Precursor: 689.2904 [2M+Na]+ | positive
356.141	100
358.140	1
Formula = C17H23N3O2S
Instrument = Bruker timsTOF Pro 2
Collision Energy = 40 eV
Ccs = 267.8
